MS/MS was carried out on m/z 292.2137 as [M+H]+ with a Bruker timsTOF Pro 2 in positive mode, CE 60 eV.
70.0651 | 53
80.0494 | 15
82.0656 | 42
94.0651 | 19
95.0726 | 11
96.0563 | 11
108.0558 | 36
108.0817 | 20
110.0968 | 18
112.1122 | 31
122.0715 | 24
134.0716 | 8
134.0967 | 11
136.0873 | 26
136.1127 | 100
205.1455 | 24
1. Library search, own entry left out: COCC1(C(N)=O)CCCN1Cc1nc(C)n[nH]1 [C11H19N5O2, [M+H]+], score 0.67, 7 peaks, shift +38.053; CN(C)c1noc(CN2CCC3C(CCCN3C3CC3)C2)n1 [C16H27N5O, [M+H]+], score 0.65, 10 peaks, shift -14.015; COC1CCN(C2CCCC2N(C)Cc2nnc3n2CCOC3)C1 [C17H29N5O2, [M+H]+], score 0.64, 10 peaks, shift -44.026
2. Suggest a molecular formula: C15H25N5O
3. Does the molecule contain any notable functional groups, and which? lactam; tertiary amine; piperidine
4. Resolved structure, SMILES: CC(C)N1CCCC(N2CCC(c3nnc[nH]3)CC2)C1=O
